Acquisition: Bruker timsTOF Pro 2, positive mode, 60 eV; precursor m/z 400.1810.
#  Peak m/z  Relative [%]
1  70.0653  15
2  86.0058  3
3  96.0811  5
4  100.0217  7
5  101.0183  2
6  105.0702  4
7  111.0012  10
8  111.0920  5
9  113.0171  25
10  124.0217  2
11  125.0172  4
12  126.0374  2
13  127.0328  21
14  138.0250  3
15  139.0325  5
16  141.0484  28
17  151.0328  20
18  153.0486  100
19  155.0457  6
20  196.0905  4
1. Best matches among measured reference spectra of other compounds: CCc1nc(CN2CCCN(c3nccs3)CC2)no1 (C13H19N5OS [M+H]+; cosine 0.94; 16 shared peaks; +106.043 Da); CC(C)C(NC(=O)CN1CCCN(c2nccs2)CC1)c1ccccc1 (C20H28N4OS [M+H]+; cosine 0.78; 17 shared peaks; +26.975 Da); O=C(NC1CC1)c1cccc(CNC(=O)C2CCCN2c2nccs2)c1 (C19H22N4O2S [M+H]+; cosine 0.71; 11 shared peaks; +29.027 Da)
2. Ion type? [M+H]+
3. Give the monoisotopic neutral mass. 399.1729
4. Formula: C20H25N5O2S
5. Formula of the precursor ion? C20H26N5O2S+
6. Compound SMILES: Cc1cc(C)cc(OCc2noc(CN3CCCN(c4nccs4)CC3)n2)c1
